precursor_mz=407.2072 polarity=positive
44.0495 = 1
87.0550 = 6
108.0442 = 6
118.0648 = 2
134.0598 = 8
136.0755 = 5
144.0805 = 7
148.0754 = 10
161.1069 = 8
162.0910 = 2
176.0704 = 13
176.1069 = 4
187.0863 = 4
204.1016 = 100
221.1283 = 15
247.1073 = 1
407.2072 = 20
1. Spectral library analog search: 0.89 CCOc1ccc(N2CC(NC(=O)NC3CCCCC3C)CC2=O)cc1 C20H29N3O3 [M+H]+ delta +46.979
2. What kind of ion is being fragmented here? [M+H]+
3. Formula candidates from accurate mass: C11H26F4N10S (+0.1 ppm), C23H34O2S2 (-0.2 ppm), C21H28F2N4S (-0.9 ppm), C23H26N4O3 (-1.4 ppm), C15H33ClF2N4O2S (+4.5 ppm); 50 CHNOPSFCl formulas within 5 ppm
4. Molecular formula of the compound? C23H26N4O3
5. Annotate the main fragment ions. 221.1283 C12H17N2O2+; 204.1016 C12H14NO2+; 176.0704 C10H10NO2+
6. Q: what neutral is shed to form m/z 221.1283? C11H10N2O
7. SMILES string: CCOc1ccc(N2CC(NC(=O)NCCn3ccc4ccccc43)CC2=O)cc1
8. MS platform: Orbitrap ID-X
9. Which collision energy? stepped or merged NCE 20/30/60
